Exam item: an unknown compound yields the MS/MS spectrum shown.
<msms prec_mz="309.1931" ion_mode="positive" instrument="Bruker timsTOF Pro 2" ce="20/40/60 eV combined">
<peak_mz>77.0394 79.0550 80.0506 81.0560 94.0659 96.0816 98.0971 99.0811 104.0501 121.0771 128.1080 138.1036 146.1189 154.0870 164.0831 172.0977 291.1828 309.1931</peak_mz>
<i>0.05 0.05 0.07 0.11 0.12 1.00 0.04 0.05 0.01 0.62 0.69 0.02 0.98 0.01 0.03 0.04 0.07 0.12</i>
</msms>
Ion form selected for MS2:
[M+H]+
Molecular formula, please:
C15H24N4O3
Assigned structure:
N(C(=O)N1CCC(O)(COC)CC1)C1CCc2cn[nH]c2C1
Putative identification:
4-hydroxy-4-(methoxymethyl)-N-(4,5,6,7-tetrahydro-1H-indazol-6-yl)piperidine-1-carboxamide
